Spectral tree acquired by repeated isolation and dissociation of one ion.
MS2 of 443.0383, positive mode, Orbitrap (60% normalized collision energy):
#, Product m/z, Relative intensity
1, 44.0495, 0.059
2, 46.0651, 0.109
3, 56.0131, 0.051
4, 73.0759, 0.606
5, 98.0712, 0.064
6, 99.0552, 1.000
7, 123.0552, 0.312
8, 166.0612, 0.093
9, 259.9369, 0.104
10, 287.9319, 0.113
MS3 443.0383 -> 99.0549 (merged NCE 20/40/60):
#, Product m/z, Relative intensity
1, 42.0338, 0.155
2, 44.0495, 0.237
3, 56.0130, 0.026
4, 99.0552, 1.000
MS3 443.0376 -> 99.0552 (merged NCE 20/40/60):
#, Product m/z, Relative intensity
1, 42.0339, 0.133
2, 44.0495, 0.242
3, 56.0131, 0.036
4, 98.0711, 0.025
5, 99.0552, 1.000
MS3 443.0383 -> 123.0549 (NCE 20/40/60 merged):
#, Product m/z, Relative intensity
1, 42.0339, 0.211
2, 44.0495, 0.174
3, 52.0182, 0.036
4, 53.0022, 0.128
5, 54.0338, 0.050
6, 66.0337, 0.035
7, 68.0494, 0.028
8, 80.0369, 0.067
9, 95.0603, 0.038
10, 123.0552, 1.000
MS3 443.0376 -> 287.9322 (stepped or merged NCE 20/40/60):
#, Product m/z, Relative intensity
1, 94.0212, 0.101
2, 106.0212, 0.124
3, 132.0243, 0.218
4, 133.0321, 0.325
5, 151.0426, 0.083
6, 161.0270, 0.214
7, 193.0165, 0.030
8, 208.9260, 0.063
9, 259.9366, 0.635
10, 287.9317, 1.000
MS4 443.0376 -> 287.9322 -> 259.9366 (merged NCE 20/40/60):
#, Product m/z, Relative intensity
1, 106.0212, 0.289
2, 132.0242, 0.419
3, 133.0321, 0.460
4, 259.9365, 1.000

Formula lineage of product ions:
C16H17FIN4O2+ -(C10H10FIN2O)-> C6H7N2O+
Ion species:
[M+H]+
Formula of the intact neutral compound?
C16H16FIN4O2
Which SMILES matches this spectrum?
CN(C)C=Nc1cc(=O)n(C2CC2)c(=O)n1-c1ccc(I)cc1F
